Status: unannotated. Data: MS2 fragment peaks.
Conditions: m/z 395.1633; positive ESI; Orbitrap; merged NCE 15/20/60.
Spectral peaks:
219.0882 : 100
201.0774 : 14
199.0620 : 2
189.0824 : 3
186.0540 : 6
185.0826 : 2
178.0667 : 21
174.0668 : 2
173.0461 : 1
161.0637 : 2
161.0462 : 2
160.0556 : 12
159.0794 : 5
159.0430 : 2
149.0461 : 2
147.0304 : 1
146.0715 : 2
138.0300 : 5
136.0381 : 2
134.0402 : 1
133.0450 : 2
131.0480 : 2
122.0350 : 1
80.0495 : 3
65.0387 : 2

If [M+H]+ is correct, the neutral compound is 395.1633 - 1.0073 = 394.1560 Da.
Taking C20H19FN6O2 from the 69 candidates at 5 ppm (+1.7 ppm error, RDBE 14).
Fragments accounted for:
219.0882 C10H11N4O2+, loss of C10H9FN2
201.0774 C10H9N4O+, loss of C10H11FN2O
160.0556 C10H7FN+, loss of C10H13N5O2
138.0300 C5H4N3O2+, loss of C15H16FN3
80.0495 C5H6N+, loss of C15H14FN5O2
Substructure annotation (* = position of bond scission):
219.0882 *C1C2CN(c3ncc(C(=O)NO)cn3)CC12
160.0556 *Cc1ccc2cc(F)ccc2n1
138.0300 *c1ncc(C(=O)NO)cn1
80.0495 *C1C2CN(*)CC12
Output: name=Nanatinostat; formula=C20H19FN6O2; smiles=O=C(NO)c1cnc(N2CC3C(C2)C3NCc2ccc3cc(F)ccc3n2)nc1
Chemical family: Organoheterocyclic compounds > Quinolines and derivatives > Haloquinolines
